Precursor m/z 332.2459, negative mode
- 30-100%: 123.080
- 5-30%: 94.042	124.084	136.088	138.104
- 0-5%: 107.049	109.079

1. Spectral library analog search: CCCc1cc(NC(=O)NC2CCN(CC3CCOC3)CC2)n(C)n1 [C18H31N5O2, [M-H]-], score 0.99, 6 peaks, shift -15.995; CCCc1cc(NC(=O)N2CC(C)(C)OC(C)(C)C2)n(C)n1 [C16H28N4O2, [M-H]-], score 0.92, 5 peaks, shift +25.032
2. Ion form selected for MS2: [M-H]-
3. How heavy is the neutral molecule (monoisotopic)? 333.2529
4. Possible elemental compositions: C18H31N5O (+0.9 ppm), C17H35NO5 (+5.0 ppm), C18H36FNOS (+9.0 ppm), C15H35N5OS (-9.2 ppm); 8 CHNOPSFCl formulas within 10 ppm
5. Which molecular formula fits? C18H31N5O
6. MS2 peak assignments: 138.104 C7H12N3-, 136.088 C7H10N3-, 94.042 C4H4N3-
7. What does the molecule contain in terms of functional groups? tertiary amine, urea, pyrrolidine, pyrazole
8. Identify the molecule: 1-[1-(cyclopentylmethyl)pyrrolidin-3-yl]-3-(1-methyl-3-propyl-1H-pyrazol-5-yl)urea
9. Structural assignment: CCCc1cc(NC(=O)NC2CCN(CC3CCCC3)C2)n(C)n1
10. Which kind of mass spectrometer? Bruker timsTOF Pro 2
11. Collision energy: 60 eV
12. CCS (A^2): 201.8
